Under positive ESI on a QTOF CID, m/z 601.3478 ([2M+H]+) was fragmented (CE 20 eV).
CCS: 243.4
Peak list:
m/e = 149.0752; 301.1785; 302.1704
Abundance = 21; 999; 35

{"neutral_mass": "300.1699", "formula": "C15H20N6O"}
